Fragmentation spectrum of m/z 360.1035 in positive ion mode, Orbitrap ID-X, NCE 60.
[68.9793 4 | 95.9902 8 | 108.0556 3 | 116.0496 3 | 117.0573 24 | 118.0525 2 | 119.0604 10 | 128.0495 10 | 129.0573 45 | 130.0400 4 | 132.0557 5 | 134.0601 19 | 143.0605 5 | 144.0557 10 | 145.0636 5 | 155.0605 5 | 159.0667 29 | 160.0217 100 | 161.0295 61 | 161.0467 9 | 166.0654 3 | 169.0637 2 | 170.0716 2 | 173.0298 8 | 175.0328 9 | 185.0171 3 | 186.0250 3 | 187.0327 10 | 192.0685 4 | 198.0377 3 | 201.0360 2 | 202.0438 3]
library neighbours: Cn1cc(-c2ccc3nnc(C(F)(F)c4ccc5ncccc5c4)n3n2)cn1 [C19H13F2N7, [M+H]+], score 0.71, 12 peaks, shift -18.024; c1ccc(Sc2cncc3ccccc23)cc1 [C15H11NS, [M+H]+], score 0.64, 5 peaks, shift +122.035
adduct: [M+H]+
formula: C18H13N7S
groups: benzene ring, pyridine, pyrazole
smiles: n1c(-c2cnn(C)c2)ccc2nnc(Sc3ccc4ncccc4c3)n12
